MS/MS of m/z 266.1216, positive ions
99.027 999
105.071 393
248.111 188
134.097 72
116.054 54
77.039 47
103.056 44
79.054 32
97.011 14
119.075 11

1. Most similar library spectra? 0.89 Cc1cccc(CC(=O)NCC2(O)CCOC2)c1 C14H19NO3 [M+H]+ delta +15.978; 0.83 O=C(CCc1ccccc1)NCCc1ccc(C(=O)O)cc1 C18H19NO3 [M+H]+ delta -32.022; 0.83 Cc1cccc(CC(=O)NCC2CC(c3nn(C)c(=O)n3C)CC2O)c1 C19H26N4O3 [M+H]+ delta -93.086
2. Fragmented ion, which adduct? [M+H]+
3. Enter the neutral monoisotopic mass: 265.1136
4. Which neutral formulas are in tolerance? C14H19NO2S (+2.5 ppm), C9H14F3N5O (-2.7 ppm), C11H18ClF2N3 (-5.3 ppm); 11 CHNOPSFCl formulas within 10 ppm
5. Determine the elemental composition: C14H19NO2S
6. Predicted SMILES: Cc1ccc(CC(=O)NCC2(O)CCSC2)cc1
7. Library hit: N-[(3-hydroxythiolan-3-yl)methyl]-2-(4-methylphenyl)acetamide
8. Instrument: Bruker timsTOF Pro 2
9. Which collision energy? 20/40/60 eV combined
10. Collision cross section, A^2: 162.7
